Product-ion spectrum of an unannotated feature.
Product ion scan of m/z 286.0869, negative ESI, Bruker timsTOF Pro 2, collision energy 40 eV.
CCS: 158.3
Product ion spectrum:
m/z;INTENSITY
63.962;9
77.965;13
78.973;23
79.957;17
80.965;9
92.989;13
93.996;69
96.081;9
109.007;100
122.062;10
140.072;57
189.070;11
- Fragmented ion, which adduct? [M-H]-
- Give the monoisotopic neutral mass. 287.0940
- Label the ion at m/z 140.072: C7H10NO2-
- What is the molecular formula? C11H17N3O4S
- RDB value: 5
- functional_groups: carboxylic acid, nitrile, sulfonamide, pyrrolidine
- State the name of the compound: rac-(1R,4S,5S)-2-[(2-cyanoethyl)(methyl)sulfamoyl]-5-methyl-2-azabicyclo[2.1.1]hexane-1-carboxylic acid
- Translate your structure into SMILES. CC1C2CN(S(=O)(=O)N(C)CCC#N)C1(C(=O)O)C2
